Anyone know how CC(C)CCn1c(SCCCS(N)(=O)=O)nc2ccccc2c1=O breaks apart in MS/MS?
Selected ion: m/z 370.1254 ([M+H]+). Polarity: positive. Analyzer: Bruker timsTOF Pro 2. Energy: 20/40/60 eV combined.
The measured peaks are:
370.1260	999	C16H24N3O3S2+
122.0275	493	C3H8NO2S+
179.0281	185	C8H7N2OS+
162.0016	176	C8H4NOS+
249.1059	100	C13H17N2OS+
300.0475	63	C11H14N3O3S2+
219.0593	51	C11H11N2OS+
CCS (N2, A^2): 185.8
